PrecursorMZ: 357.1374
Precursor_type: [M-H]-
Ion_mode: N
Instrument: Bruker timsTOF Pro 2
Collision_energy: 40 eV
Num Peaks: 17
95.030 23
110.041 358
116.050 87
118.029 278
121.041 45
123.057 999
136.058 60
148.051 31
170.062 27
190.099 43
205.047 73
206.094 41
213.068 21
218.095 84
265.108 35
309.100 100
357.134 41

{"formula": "C18H19FN4O3", "name": "N2-[1-(2-fluorophenyl)-2-oxopiperidin-3-yl]-1-methyl-1H-pyrrole-2,4-dicarboxamide", "smiles": "Cn1cc(C(N)=O)cc1C(=O)NC1CCCN(c2ccccc2F)C1=O"}
